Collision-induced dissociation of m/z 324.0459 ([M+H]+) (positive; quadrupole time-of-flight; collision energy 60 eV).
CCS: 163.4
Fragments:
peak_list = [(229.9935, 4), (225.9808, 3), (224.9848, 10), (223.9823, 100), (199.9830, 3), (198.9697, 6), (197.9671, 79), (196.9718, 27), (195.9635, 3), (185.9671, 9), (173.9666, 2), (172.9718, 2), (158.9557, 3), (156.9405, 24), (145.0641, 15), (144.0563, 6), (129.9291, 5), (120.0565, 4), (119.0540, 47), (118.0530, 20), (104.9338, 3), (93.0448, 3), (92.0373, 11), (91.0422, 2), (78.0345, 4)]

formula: C12H14BrN5O
smiles: COC1CC(c2ncc[nH]2)N(c2ncc(Br)cn2)C1
